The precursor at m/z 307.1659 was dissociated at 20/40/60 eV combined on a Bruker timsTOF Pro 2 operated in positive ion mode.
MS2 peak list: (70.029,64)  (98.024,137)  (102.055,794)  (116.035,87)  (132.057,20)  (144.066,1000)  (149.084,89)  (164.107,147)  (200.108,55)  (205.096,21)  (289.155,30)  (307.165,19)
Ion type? [M+H]+
Give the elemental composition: C16H22N2O4
How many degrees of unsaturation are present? 7
Top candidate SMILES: CCOC(=O)NCCC(=O)Nc1c(OC)ccc2c1CCC2
Compound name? ethyl N-{2-[(5-methoxy-2,3-dihydro-1H-inden-4-yl)carbamoyl]ethyl}carbamate
